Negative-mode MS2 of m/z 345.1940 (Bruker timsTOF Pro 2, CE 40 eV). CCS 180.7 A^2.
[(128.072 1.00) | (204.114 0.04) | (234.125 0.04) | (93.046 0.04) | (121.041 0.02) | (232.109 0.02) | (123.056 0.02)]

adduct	[M-H]-
formula	C18H26N4O3
smiles	O=C(Nc1cnccc1CO)C1CCCN(C(=O)NC2CCCC2)C1
